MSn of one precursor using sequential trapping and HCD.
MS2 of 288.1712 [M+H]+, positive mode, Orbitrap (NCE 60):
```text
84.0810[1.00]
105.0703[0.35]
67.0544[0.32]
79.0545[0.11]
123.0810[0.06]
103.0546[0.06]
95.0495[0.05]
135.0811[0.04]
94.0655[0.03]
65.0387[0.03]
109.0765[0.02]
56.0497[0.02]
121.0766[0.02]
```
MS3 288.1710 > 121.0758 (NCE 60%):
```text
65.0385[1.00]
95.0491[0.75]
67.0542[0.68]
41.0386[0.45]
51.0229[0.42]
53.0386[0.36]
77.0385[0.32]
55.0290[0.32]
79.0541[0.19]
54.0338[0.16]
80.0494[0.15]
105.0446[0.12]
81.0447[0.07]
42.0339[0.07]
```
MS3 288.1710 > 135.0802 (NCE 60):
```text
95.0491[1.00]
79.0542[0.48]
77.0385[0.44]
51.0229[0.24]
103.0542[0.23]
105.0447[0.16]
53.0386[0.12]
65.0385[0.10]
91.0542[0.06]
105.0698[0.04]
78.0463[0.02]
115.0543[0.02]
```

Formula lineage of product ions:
C16H22N3O2+ -(C9H13NO2)-> C7H9N2+
C16H22N3O2+ -(C7H11N3O)-> C9H11O+
Formula	C16H21N3O2
Smiles	Cc1ccc(C)c(OCc2nc(C3(N)CCCC3)no2)c1
Name	1-{5-[(2,5-dimethylphenoxy)methyl]-1,2,4-oxadiazol-3-yl}cyclopentan-1-amine
